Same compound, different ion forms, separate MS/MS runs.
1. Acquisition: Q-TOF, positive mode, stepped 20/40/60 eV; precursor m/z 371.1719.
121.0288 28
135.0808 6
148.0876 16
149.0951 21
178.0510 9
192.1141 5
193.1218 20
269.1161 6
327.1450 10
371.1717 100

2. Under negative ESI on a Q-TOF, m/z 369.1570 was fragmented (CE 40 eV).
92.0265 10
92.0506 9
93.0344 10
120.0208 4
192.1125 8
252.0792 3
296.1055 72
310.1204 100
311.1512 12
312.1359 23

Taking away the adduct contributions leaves 370.1646 from 371.1719 as [M+H]+; 370.1643 from 369.1570 as [M-H]-.
FORMULA	C19H22N4O4
FRAGMENTS	from the [M-H]- precursor, 312.1359 C17H18N3O3-; 311.1512 C17H19N4O2-; 310.1204 C17H16N3O3-; 296.1055 C16H14N3O3-; 93.0344 C6H5O-
SMILES	Cc1nc(N2CCOCC2)ccc1NC(=O)c1ccc(OCC(N)=O)cc1
NAME	4-(carbamoylmethoxy)-N-[2-methyl-6-(morpholin-4-yl)pyridin-3-yl]benzamide
